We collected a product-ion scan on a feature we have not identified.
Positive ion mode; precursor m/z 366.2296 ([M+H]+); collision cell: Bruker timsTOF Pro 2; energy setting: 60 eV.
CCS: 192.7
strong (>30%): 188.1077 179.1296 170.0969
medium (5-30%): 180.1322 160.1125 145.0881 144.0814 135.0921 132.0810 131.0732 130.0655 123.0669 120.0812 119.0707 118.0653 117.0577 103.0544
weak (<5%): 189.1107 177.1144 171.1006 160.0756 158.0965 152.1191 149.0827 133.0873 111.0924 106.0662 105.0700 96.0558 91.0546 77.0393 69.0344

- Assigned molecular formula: C21H27N5O
- Annotation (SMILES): CC(Nc1cc(N2CCCCC2)ncn1)c1cccc(N2CCCC2=O)c1
